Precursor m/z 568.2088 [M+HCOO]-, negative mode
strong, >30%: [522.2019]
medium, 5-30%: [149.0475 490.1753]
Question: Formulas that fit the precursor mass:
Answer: C31H29N3O5 (-0.2 ppm), C23H36ClF6NOS (-0.8 ppm), C14H38N9O6PS2 (-3.5 ppm); 160 CHNOPSFCl formulas within 5 ppm
Question: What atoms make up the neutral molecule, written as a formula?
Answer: C31H29N3O5
Question: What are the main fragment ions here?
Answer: 522.2019 C31H28N3O5-; 490.1753 C30H24N3O4-; 149.0475 C8H7NO2-
Question: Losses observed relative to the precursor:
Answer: CH2O2 (formic acid from the adduct) to 522.2019
Question: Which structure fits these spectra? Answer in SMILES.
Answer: COc1ccc(C2Nc3cccc(O)c3C(=O)N2Cc2ccccc2)cc1COc1ccc(NC(C)=O)cc1
Question: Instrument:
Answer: Orbitrap ID-X
Question: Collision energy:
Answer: NCE 20
